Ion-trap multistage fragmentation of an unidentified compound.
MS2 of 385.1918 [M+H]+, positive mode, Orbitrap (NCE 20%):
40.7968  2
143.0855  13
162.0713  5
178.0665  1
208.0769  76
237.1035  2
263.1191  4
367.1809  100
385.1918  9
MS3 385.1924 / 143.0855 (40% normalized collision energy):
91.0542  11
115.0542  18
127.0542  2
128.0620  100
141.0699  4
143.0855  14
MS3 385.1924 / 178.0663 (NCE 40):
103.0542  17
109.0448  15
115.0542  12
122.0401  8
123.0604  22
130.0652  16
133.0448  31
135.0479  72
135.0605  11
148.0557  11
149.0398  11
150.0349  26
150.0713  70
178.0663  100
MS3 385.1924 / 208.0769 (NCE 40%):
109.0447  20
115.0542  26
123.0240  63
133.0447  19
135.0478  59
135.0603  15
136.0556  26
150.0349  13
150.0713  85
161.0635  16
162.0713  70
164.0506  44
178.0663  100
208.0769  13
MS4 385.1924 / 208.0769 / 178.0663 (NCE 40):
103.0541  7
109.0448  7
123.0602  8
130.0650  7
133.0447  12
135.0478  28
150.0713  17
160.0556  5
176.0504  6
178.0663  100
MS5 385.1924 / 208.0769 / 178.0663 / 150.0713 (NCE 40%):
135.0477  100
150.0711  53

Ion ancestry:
C22H26FN2O3+, minus C11H15FN2O3 gives C11H11+
C22H26FN2O3+, minus C12H17NO2 gives C10H9FNO+
C22H26FN2O3+, minus C11H15NO gives C11H11FNO2+, minus CH2O gives C10H9FNO+, minus CO gives C9H9FN+
formula: C22H25FN2O3
smiles: c1ccc(C(O)C2(CNC(=O)c3cc(F)ccc3N3CCOCC3)CC2)cc1
